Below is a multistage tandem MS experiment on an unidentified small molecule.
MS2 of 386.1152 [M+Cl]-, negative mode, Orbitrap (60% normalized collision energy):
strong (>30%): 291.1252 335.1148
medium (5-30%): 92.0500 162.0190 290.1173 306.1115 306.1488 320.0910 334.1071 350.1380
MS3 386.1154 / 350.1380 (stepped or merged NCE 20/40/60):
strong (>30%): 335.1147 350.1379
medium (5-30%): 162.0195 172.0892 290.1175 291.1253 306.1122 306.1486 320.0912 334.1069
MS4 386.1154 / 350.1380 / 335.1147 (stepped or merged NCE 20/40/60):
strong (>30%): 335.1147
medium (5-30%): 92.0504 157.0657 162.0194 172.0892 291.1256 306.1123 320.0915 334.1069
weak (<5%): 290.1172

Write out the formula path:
C21H21ClNO4-, minus ClH gives C21H20NO4-, minus CH3 gives C20H17NO4-
Chemical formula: C21H21NO4
Chemotaxonomic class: Anilides
What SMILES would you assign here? CC1(C)C(=O)C(C)(C)c2cc(C(=O)Nc3ccc(C(=O)O)cc3)ccc21
